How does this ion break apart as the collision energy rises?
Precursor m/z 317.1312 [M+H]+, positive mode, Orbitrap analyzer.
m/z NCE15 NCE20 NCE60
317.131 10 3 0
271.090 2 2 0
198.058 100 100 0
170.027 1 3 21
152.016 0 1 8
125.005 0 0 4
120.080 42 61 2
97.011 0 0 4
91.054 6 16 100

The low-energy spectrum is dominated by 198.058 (C9H12NO2S+), the high-energy spectrum by 91.054 (C7H7+).
{"fragments": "198.058 C9H12NO2S+; 170.027 C7H8NO2S+; 120.080 C8H10N+; 91.054 C7H7+", "formula": "C17H20N2O2S", "class": "Thienopyridines", "smiles": "CCOC(=O)c1c(N)sc2c1CCN(Cc1ccccc1)C2", "name": "Tinoridine"}
